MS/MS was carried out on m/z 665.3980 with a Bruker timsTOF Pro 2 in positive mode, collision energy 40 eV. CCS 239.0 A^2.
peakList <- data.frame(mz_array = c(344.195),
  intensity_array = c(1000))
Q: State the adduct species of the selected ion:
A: [2M+Na]+
Q: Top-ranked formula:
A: C17H27N3O3
Q: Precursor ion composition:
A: C34H54N6NaO6+
